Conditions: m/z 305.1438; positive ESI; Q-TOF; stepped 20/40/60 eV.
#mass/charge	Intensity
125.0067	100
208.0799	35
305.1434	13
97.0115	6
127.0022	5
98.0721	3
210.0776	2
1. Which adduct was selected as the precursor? [M+H]+
2. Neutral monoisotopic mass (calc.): 304.1358
3. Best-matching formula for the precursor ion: C15H21N4OS+
4. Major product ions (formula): 208.0799 C11H14NOS+; 125.0067 C6H5OS+; 98.0721 C4H8N3+; 97.0115 C5H5S+
5. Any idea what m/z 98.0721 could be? C4H8N3+
6. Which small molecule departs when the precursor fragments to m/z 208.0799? C4H7N3
7. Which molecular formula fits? C15H20N4OS
8. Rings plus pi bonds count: 8
9. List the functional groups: amide; piperidine; thiophene
10. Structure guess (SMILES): Cc1nc(C)n(C2CCCN(C(=O)c3sccc3C)C2)n1
